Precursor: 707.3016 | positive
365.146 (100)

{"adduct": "[2M+Na]+", "formula": "C17H21F3N2O2", "instrument": "Bruker timsTOF Pro 2", "collision_energy": "stepped 20/40/60 eV", "ccs": "252.6"}
